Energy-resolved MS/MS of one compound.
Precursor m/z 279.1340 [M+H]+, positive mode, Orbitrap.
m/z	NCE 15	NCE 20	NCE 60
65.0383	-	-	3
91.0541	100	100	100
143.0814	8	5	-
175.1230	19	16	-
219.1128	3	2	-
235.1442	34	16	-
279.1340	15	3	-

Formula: C14H18N2O4
Smiles: C1(C(=O)OC)CNCCN1C(=O)OCc1ccccc1
